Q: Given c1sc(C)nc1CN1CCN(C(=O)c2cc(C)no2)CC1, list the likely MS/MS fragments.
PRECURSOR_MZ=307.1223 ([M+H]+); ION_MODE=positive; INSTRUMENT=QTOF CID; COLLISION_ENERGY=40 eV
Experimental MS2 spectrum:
> 70.995   36%
> 112.022   100% "C5H6NS+"
> 114.018   6%
